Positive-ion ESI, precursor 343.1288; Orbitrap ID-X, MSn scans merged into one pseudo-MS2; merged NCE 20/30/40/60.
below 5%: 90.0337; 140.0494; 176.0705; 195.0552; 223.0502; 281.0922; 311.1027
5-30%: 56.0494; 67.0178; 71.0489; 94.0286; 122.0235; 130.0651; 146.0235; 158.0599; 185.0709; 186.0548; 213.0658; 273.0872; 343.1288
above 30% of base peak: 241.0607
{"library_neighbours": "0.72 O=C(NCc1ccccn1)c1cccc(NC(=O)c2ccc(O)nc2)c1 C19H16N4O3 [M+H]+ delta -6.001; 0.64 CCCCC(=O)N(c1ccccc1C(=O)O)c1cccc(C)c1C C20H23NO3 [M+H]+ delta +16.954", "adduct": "[M+H]+", "neutral_mass": "342.1216", "formula": "C18H18N2O5", "fragments": "273.0872 C14H13N2O4+; 241.0607 C13H9N2O3+; 213.0658 C12H9N2O2+", "groups": "ester, amide, methoxy, benzene ring, pyridine", "smiles": "COC(=O)c1ccccc1NC(=O)c1ccnc(OC2CCOC2)c1"}
